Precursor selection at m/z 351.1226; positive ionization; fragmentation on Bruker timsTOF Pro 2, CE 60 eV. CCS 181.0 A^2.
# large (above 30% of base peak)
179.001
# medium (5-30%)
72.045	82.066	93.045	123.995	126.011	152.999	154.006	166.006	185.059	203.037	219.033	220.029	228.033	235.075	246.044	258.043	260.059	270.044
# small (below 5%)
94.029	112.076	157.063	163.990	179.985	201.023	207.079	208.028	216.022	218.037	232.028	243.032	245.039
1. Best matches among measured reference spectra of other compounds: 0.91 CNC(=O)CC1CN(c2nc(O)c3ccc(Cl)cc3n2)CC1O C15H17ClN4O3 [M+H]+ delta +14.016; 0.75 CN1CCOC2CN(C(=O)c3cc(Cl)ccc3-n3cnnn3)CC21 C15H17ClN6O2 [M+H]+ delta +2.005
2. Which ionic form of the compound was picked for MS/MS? [M+H]+
3. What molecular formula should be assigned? C16H19ClN4O3
4. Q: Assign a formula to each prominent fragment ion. 246.044 C12H9ClN3O+; 220.029 C10H7ClN3O+; 179.001 C8H4ClN2O+
5. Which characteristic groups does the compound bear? amide, alcohol, benzene ring, pyrrolidine, pyrimidine, aryl chloride
6. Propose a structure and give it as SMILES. C1C(CC(=O)N(C)C)C(O)CN1c1nc(O)c2ccc(Cl)cc2n1
